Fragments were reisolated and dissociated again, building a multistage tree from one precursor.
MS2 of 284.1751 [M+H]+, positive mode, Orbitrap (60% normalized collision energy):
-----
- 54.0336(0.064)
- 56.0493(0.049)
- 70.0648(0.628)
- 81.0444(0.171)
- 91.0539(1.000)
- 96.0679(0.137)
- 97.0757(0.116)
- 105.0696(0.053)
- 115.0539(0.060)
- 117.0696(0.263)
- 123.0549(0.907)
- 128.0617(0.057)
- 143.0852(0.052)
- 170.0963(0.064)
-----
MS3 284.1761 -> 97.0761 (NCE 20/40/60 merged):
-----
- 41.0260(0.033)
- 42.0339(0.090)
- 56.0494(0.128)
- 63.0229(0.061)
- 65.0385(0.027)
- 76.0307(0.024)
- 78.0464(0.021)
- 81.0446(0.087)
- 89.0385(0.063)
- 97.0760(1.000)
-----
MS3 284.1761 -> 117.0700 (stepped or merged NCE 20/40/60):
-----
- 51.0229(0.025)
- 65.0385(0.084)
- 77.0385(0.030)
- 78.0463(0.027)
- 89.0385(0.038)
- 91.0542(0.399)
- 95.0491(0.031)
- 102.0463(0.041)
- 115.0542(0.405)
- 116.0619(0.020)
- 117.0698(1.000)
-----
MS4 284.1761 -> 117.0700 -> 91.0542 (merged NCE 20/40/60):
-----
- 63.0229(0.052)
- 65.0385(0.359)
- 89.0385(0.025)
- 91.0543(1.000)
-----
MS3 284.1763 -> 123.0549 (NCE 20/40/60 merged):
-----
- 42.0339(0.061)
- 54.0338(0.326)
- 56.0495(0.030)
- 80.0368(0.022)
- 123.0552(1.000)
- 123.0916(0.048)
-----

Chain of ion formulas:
C17H22N3O+ -(C12H13NO)-> C5H9N2+
C17H22N3O+ -(C8H13N3O)-> C9H9+ -(C2H2)-> C7H7+
C17H22N3O+ -(C11H15N)-> C6H7N2O+
- Candidate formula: C17H21N3O
- Elucidated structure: Cc1cc(C(=O)N2CCCC2Cc2ccccc2)n(C)n1
